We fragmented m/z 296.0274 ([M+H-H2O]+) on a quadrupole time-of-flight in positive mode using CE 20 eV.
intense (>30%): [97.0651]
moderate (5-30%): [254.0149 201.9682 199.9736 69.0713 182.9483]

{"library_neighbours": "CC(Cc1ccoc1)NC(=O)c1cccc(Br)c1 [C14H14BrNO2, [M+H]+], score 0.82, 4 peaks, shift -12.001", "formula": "C13H16BrNO3", "fragments": "97.0651 C6H9O+, 69.0713 C5H9+", "rdbe": "6", "smiles": "CCC(C)(CC(=O)O)NC(=O)c1ccccc1Br", "name": "3-[(2-bromophenyl)formamido]-3-methylpentanoic acid"}
